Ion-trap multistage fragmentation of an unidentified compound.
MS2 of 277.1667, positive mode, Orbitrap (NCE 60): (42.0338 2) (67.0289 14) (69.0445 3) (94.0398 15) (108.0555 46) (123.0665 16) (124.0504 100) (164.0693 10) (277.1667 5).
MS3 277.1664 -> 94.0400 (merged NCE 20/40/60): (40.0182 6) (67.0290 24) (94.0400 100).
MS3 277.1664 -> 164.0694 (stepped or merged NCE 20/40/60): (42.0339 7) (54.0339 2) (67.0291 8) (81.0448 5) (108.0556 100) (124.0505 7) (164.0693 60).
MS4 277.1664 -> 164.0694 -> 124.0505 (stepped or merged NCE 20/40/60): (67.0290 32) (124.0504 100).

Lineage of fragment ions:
C14H21N4O2+ -(C7H13O)-> C7H8N4O+ -(C2H2N)-> C5H6N3O+
1. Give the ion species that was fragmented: [M+H]+
2. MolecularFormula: C14H20N4O2
3. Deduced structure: CCC1CC(Cc2nc(-c3cncn3C)no2)CCO1
